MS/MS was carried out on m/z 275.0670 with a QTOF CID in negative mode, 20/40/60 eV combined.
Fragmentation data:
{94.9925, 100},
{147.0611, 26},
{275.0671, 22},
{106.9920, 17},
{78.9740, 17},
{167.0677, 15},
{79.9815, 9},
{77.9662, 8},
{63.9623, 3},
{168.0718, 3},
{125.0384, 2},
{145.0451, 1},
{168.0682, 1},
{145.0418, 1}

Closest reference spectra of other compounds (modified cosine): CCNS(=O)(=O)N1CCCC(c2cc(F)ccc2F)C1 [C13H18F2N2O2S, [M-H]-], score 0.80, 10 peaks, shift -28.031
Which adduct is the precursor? [M-H]-
Best-fit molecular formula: C11H14F2N2O2S
Product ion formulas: 167.0677 C10H9F2-, 147.0611 C10H8F-, 106.9920 CH3N2O2S-, 94.9925 H3N2O2S-, 79.9815 H2NO2S-, 78.9740 HNO2S-, 77.9662 NO2S-, 63.9623 O2S-
Functional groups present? sulfonamide, benzene ring, piperidine, aryl fluoride
Putative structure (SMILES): NS(=O)(=O)N1CCCC(c2cc(F)ccc2F)C1
